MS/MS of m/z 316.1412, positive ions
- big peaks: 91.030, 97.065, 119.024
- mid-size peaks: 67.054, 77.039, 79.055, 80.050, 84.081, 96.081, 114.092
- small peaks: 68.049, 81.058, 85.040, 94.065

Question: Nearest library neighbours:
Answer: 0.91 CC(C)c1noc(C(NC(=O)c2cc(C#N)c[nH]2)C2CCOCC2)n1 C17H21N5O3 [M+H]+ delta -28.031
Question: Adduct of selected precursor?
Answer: [M+H]+
Question: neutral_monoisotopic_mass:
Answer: 315.1331
Question: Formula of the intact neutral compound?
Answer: C15H17N5O3
Question: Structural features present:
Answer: amide, nitrile
Question: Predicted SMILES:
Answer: Cc1noc(C(NC(=O)c2ccc(C#N)[nH]2)C2CCOCC2)n1
Question: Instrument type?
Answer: Bruker timsTOF Pro 2
Question: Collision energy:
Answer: 60 eV
Question: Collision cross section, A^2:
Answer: 176.8
